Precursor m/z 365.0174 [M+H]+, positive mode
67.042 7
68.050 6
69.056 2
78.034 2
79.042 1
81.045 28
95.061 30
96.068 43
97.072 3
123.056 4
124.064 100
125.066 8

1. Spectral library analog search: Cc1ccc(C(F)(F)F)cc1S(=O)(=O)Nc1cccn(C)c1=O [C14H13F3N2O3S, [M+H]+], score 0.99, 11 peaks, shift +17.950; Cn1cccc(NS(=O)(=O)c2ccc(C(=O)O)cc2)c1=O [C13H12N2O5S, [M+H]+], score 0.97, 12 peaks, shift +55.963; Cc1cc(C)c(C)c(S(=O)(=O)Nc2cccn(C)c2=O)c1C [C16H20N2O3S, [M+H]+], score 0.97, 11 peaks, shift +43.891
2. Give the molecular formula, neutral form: C13H11ClF2N2O4S
3. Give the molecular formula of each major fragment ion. 124.064 C6H8N2O+; 123.056 C6H7N2O+; 96.068 C5H8N2+; 95.061 C5H7N2+; 81.045 C4H5N2+; 68.050 C4H6N+; 67.042 C4H5N+
4. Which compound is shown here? 3-chloro-4-(difluoromethoxy)-N-(1-methyl-2-oxo-1,2-dihydropyridin-3-yl)benzene-1-sulfonamide
5. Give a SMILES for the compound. Cn1cccc(NS(=O)(=O)c2ccc(OC(F)F)c(Cl)c2)c1=O
6. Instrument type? Bruker timsTOF Pro 2
7. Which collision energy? 60 eV
8. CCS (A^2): 172.7
